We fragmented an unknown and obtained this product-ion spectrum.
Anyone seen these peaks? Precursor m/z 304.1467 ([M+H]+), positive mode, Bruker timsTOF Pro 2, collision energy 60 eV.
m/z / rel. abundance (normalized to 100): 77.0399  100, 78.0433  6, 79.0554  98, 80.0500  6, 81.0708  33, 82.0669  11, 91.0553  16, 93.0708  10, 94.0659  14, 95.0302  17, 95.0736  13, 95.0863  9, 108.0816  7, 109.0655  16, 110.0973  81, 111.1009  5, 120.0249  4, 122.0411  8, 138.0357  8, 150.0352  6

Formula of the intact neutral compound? C16H18FN3O2
What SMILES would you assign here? O=C(NCc1noc2ccc(F)cc12)C1NCC12CCCC2
What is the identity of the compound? N-[(5-fluoro-1,2-benzoxazol-3-yl)methyl]-2-azaspiro[3.4]octane-1-carboxamide
